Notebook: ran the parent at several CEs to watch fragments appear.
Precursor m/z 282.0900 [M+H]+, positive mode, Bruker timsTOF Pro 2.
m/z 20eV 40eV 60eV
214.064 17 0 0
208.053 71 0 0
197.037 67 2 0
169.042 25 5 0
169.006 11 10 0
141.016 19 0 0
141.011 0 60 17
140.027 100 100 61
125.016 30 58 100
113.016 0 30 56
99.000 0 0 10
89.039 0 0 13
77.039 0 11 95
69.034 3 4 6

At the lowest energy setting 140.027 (C7H7ClN+) is the base peak; at the highest, 125.016 (C7H6Cl+) is.
1. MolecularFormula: C14H16ClNO3
2. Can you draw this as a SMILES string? CCOC(=O)C(NC(=O)C1CC1)c1ccc(Cl)cc1
3. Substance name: ethyl 2-(4-chlorophenyl)-2-(cyclopropylformamido)acetate
